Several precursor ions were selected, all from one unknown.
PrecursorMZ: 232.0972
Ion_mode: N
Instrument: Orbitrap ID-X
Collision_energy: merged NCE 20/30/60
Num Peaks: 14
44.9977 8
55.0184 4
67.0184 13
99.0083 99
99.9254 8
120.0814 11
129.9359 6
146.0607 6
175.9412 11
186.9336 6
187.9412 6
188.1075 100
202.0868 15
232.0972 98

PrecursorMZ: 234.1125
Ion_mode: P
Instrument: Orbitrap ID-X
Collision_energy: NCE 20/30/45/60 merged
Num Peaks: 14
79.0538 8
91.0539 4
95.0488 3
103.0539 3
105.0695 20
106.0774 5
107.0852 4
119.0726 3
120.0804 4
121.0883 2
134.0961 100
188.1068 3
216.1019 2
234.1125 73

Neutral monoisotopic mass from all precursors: 233.1045 from 232.0972 as [M-H]-; 233.1052 from 234.1125 as [M+H]+.
{"formula": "C13H15NO3", "fragments": "from the [M-H]- precursor, 202.0868 C12H12NO2-; 188.1075 C12H14NO-; 120.0814 C8H10N-; 99.0083 C4H3O3-; 67.0184 C4H3O-", "smiles": "Cc1cccc(N2CC(C(=O)O)CC2=O)c1C"}
